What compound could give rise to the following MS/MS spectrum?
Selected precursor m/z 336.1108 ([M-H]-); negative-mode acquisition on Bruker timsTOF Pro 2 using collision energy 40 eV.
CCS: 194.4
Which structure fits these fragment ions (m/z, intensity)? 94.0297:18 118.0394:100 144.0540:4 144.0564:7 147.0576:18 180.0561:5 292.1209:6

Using [M-H]-, the arithmetic 336.1108 + 1.0073 gives 337.1181 Da for M.
Exam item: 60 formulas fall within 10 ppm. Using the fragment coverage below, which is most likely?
C14H16FN5O4 -1.6 ppm, 100%
C17H15N5O3 +1.7 ppm, 100%
C15H20N3O4P -3.2 ppm, 100%
C11H16N9O2P +4.8 ppm, 100%
Tied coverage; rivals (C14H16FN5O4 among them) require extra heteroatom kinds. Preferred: C17H15N5O3, +1.7 ppm, RDBE 13.
Given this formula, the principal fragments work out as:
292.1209 C16H14N5O-, loss of carbon dioxide (CO2)
180.0561 C11H6N3-, loss of C6H8N2O3
147.0576 C8H7N2O-, loss of C9H7N3O2
144.0564 C8H6N3-, loss of C9H8N2O3
118.0394 C6H4N3-, loss of C11H10N2O3
94.0297 C5H4NO-, loss of C12H10N4O2
Which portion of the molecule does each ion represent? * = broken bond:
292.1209 *c1ccc(C(=O)N2CCN(c3ncccc3C#N)CC2)cn1
118.0394 *N(*)c1ncccc1C#N
It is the C17H15N5O3 compound drawn as N#Cc1cccnc1N1CCN(C(=O)c2ccc(C(=O)O)nc2)CC1.
